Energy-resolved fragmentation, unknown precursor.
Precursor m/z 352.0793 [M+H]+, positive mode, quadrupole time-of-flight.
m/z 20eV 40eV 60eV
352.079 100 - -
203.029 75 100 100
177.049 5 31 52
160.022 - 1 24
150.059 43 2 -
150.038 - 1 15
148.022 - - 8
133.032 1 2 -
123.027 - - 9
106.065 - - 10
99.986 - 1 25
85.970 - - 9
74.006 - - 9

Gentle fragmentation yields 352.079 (C15H18N3O3S2+) as the main ion, while stronger fragmentation makes 203.029 (C10H7N2OS+) the main ion.
Composition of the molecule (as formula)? C15H17N3O3S2. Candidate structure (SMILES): CS(=O)(=O)C1(CNC(=O)Nc2cc(-c3ccccc3)ns2)CC1.
